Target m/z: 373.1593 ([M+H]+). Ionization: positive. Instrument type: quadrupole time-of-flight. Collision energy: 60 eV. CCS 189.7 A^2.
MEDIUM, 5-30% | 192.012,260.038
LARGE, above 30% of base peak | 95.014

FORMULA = C20H24N2O3S
FRAGMENTS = 260.038 C13H10NO3S+; 192.012 C9H6NO2S+; 95.014 C5H3O2+
SMILES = C(=O)(Nc1sc2c(c1C(=O)N1CC(C)(C)C1(C)C)CCC2)c1ccco1
NAME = N-[3-(2,2,3,3-tetramethylazetidine-1-carbonyl)-4H,5H,6H-cyclopenta[b]thiophen-2-yl]furan-2-carboxamide
